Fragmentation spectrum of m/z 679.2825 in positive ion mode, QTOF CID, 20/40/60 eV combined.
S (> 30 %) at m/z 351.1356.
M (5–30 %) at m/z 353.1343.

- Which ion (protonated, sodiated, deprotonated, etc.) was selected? [2M+Na]+
- Monoisotopic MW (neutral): 328.1457
- Which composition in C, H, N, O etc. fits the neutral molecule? C15H24N2O4S
